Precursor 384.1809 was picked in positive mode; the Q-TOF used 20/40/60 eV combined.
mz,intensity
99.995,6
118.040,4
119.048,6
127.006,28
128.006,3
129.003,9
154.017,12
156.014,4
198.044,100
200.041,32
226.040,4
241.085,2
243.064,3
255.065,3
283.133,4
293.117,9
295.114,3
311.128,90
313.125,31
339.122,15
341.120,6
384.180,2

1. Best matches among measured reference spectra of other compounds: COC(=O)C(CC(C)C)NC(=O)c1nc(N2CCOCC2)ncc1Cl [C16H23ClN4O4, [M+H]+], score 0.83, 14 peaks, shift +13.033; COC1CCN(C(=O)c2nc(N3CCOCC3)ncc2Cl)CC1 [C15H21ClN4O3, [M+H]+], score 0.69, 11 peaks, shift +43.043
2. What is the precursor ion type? [M+H]+
3. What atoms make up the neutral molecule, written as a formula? C17H26ClN5O3
4. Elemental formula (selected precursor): C17H27ClN5O3+
5. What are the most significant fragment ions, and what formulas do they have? 339.122 C15H20ClN4O3+, 311.128 C14H20ClN4O2+, 293.117 C14H18ClN4O+, 283.133 C13H20ClN4O+, 243.064 C9H12ClN4O2+, 198.044 C8H9ClN3O+, 154.017 C6H5ClN3+, 118.040 C6H4N3+
6. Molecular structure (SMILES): CC(C)CC(NC(=O)c1nc(N2CCOCC2)ncc1Cl)C(=O)N(C)C
